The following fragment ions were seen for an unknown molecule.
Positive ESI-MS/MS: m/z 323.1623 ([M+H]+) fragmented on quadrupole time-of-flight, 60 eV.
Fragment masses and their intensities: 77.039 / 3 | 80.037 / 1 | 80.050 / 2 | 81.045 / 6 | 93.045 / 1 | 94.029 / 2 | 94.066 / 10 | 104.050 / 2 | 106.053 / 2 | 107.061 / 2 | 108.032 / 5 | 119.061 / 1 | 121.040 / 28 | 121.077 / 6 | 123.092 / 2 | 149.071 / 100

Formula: C17H18N6O
Smiles: Cn1cnc(-c2cccc(NC(=O)c3cnn4c3CCCC4)c2)n1
